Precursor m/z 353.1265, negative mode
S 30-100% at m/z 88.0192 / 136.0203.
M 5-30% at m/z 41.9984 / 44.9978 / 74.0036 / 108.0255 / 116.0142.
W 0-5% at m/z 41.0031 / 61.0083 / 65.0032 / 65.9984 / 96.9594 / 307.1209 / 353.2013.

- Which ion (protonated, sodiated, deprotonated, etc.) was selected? [M+HCOO]-
- Suggest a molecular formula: C14H17FN4O3
- Can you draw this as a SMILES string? NCC1CN(C(=O)NCc2noc3ccc(F)cc23)CCO1
- Which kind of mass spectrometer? Orbitrap ID-X, MSn scans merged into one pseudo-MS2
- CE: merged NCE 15/20/40/60
